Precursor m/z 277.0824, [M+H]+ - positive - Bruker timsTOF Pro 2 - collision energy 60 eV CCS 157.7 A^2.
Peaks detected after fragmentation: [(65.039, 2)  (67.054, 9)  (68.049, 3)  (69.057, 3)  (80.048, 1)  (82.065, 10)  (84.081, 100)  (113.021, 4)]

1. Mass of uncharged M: 276.0744
2. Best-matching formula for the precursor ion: C11H15F2N2O2S+
3. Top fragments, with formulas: 113.021 C6H3F2+, 84.081 C5H10N+, 82.065 C5H8N+, 69.057 C4H7N+, 67.054 C5H7+
4. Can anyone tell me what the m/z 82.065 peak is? C5H8N+
5. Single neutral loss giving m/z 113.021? C5H12N2O2S
6. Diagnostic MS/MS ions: 84.081 = tetrahydropyridinium (piperidine type)
7. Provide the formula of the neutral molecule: C11H14F2N2O2S
8. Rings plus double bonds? 5
9. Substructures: secondary amine; sulfonamide; benzene ring; piperidine; aryl fluoride
10. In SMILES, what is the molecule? O=S(=O)(NC1CCCNC1)c1cc(F)ccc1F
